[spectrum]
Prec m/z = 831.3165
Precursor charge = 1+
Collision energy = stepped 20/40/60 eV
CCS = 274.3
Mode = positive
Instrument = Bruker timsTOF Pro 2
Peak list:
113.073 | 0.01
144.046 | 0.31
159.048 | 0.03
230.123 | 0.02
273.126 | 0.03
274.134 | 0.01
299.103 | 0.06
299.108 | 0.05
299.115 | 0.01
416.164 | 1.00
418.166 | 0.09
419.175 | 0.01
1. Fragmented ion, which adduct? [2M+H]+
2. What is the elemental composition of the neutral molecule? C21H25N3O4S
3. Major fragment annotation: 159.048 C7H11O2S+, 144.046 C9H6NO+
4. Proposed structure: O=C(c1cc2ccccc2[nH]1)N1CCN(C(=O)C2CC23CCS(=O)(=O)CC3)CC1
